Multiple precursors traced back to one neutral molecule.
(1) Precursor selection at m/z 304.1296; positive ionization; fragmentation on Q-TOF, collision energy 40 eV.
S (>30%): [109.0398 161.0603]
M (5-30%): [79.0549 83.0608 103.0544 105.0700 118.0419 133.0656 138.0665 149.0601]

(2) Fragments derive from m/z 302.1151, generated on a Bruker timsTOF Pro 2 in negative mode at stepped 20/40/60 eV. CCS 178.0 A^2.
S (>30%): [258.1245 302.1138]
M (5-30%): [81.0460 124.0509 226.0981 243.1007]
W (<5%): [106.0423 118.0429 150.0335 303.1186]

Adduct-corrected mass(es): 303.1223 from 304.1296 as [M+H]+; 303.1224 from 302.1151 as [M-H]-.
Predicted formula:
C15H17N3O4
Peak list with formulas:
from the [M-H]- precursor, 258.1245 C14H16N3O2-, 226.0981 C13H12N3O-, 124.0509 C5H6N3O-, 106.0423 C5H4N3-, 81.0460 C4H5N2-
Top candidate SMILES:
COc1cc(C(=O)O)ccc1CCNC(=O)c1ccnn1C
Substance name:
3-methoxy-4-{2-[(1-methyl-1H-pyrazol-5-yl)formamido]ethyl}benzoic acid
